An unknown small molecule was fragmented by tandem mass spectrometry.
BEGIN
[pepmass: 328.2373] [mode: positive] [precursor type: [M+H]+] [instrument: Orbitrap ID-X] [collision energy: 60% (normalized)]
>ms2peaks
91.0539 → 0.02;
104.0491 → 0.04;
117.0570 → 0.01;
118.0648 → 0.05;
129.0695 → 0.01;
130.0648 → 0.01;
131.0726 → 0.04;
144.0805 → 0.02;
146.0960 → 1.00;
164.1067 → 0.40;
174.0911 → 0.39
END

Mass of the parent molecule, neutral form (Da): 327.2311. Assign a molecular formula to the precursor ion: C20H30N3O+. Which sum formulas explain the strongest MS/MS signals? 174.0911 C11H12NO+; 164.1067 C10H14NO+; 146.0960 C10H12N+; 118.0648 C8H8N+; 104.0491 C7H6N+. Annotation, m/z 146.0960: C10H12N+. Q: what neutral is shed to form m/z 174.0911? C9H18N2. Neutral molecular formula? C20H29N3O. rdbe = 8. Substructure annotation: amide, secondary amine, aniline nitrogen, benzene ring, piperidine, pyrrolidine. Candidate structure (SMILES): C1C(C2CCNC2)CCCN1C(=O)c1cccc(N2CCCC2)c1.
